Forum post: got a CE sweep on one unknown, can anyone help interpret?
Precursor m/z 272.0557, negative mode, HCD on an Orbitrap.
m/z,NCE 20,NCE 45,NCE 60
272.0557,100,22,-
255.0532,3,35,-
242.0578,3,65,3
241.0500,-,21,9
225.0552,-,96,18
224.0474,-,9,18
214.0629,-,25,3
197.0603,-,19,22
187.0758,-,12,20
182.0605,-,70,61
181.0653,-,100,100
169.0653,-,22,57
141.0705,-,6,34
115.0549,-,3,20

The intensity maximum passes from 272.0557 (C14H10NO5-) at low energy to 181.0653 (C13H9O-) at high energy.
Question: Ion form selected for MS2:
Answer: [M-H]-
Question: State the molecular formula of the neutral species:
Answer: C14H11NO5
Question: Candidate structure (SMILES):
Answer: Cc1ccc(C(=O)c2cc(O)c(O)c([N+](=O)[O-])c2)cc1
Question: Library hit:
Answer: Tolcapone
